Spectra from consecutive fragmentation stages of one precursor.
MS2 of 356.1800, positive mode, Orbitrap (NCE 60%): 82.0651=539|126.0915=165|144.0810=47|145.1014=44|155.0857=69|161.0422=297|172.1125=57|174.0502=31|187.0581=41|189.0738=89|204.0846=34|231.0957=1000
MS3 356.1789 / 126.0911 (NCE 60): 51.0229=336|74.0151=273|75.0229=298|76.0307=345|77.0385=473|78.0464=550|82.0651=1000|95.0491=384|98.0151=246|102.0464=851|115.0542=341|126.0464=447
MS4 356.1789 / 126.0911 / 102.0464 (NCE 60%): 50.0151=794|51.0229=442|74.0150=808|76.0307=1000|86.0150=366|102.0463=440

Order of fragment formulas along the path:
C20H26N3OS+, minus C13H14N2S gives C7H12NO+
{"adduct": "[M+H]+", "formula": "C20H25N3OS", "smiles": "Cc1sc(NC(=O)CCC2CCNC2)nc1-c1ccc2c(c1)CCC2"}
